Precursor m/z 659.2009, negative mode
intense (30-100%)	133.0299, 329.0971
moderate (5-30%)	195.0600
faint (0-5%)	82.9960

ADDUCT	[2M-H]-
FORMULA	C17H18N2O3S
FRAGMENTS	195.0600 C9H11N2OS-, 133.0299 C8H5O2-
SMILES	O=C(Cc1ccccc1O)N1CCN(C(=O)c2ccsc2)CC1
INSTRUMENT	Bruker timsTOF Pro 2
COLLISION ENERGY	20/40/60 eV combined
CCS	231.2
